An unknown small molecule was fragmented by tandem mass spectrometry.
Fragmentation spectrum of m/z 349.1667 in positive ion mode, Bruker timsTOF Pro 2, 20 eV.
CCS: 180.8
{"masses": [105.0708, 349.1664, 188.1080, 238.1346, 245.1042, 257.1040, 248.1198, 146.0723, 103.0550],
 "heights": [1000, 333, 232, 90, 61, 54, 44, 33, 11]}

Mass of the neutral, [M+H]+ basis: 349.1667 - 1.0073 = 348.1594 Da
Candidate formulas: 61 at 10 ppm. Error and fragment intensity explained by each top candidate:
C13H20N10S +0.3 ppm, 100%
C17H21FN4O3 -1.0 ppm, 100%
C20H20N4O2 +2.3 ppm, 100%
C18H25N2O3P -2.5 ppm, 100%
C15H21ClN8 +4.7 ppm, 100%
Explained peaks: C20H20N4O2 ties C13H20N10S. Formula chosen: C20H20N4O2 (+2.3 ppm, RDBE 13).
Interpreting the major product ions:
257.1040 C13H13N4O2+, loss of C7H8
245.1042 C12H13N4O2+, loss of C8H8
188.1080 C12H14NO+, loss of C8H7N3O
146.0723 C8H8N3+, loss of C12H13NO2
105.0708 C8H9+, loss of C12H12N4O2
Taken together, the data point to Cc1ccc(CN2C(=O)CCC2C(=O)Nc2cccc3cn[nH]c23)cc1 (C20H20N4O2).
